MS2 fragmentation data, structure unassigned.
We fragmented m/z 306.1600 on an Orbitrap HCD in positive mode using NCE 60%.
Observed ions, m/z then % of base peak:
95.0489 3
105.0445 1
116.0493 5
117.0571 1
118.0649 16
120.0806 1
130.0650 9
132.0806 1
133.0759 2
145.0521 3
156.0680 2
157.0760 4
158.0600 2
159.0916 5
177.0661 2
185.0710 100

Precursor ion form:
[M+H]+
What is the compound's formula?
C19H19N3O
What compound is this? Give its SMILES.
CCc1ccccc1NC(=O)c1cnn(-c2ccccc2)c1C
Best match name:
N-(2-ethylphenyl)-5-methyl-1-phenyl-1H-pyrazole-4-carboxamide
